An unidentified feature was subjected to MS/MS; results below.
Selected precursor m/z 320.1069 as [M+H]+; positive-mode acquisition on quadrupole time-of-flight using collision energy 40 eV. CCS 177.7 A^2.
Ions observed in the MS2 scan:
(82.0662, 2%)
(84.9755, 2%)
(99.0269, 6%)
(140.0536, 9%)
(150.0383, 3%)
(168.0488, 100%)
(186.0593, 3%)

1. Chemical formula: C15H17N3O3S
2. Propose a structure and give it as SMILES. CC(C)Cc1nc(C(=O)N(C)c2ccc([N+](=O)[O-])cc2)cs1
